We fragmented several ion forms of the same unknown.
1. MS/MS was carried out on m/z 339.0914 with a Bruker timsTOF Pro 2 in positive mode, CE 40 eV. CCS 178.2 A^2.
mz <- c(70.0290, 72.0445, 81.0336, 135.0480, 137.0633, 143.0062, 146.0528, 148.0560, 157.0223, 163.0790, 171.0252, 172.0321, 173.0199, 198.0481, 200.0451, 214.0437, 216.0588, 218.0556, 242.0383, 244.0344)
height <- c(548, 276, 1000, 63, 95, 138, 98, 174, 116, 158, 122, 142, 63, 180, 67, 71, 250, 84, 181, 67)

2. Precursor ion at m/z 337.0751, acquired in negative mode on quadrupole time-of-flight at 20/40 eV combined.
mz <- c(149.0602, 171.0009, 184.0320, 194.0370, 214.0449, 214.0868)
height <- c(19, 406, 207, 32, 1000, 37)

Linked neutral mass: 338.0841 from 339.0914 as [M+H]+; 338.0824 from 337.0751 as [M-H]-
FORMULA: C16H16ClFN2O3
FRAGMENTS: from the [M+H]+ precursor, 242.0383 C11H10ClFNO2+; 216.0588 C10H12ClFNO+; 81.0336 C5H5O+; 72.0445 C3H6NO+; 70.0290 C3H4NO+
SMILES: O=C(NCc1ccco1)N1CCOC(c2ccc(F)c(Cl)c2)C1
